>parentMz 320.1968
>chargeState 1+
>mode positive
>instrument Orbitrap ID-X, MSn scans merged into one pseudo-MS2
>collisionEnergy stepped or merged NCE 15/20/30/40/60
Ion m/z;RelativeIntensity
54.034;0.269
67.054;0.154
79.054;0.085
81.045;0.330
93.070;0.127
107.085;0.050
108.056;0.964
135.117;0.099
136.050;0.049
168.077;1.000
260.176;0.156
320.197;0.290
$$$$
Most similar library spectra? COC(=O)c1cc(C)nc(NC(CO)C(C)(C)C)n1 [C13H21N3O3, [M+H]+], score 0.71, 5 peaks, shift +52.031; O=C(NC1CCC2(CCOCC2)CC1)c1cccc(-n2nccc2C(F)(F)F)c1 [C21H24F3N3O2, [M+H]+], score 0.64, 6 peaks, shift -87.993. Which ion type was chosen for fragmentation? [M+H]+. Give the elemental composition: C17H25N3O3. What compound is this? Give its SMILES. COC(=O)C1c2cn[nH]c2CN1C(=O)CCC1CCCCCC1.
